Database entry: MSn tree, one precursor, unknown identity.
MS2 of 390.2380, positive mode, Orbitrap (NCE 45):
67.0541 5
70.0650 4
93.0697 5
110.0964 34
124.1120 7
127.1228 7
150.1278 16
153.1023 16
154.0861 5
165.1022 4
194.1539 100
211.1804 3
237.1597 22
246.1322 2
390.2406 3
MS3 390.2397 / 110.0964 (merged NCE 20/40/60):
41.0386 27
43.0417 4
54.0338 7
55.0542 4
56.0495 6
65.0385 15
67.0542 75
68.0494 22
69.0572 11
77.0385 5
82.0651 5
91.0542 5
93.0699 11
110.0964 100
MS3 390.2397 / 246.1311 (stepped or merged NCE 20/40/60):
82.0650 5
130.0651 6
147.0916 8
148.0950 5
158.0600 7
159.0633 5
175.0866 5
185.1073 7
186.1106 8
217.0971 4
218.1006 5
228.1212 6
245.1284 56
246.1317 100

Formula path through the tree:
C21H32N3O4+, minus C14H20N2O4 gives C7H12N+
Q: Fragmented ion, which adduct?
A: [M+H]+
Q: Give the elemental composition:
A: C21H31N3O4
Q: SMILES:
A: COc1cccc(NC(=O)NC2CC3CCC(C2)N3C2CCOCC2)c1OC
Q: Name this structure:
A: 1-(2,3-Dimethoxyphenyl)-3-[8-(oxan-4-yl)-8-azabicyclo[3.2.1]octan-3-yl]urea
